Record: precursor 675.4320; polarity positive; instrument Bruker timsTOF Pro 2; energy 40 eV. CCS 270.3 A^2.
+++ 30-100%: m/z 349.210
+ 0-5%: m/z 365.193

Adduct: [2M+Na]+
Formula: C17H30N2O4
Fragments: 349.210 C17H30N2NaO4+
